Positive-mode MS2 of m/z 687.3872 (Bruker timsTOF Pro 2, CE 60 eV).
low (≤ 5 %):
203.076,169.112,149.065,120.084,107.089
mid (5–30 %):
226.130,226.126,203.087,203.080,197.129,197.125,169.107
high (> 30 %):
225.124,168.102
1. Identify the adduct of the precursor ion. [2M+H]+
2. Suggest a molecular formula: C19H25N3O3
3. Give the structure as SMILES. O=C(NCC(=O)N1CCc2ccccc21)N1CCC2(CCOCC2)C1
